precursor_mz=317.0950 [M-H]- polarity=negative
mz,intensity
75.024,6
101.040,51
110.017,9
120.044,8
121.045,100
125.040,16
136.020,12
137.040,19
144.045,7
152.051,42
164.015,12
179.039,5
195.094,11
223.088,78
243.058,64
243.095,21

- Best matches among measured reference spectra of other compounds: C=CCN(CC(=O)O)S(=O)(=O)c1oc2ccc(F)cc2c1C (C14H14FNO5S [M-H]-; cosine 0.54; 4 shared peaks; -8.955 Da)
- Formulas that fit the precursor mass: C10H19N6O2PS (-1.6 ppm), C16H15FN2O4 (+2.2 ppm), C13H19ClF4O2 (+4.1 ppm), C14H20F2N2S2 (-4.2 ppm), C16H15F5O (-6.4 ppm); 69 CHNOPSFCl formulas within 10 ppm
- Candidate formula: C16H15FN2O4
- Assign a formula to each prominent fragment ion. 243.058 C13H8FN2O2-; 223.088 C14H11N2O-; 152.051 C8H7FNO-; 121.045 C8H6F-; 101.040 C8H5-
- What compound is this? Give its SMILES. COc1ccc(C(C)NC(=O)c2ccnc(C(=O)O)c2)cc1F
- Which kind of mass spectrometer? Bruker timsTOF Pro 2
- CE: 40 eV
- CCS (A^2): 187.4
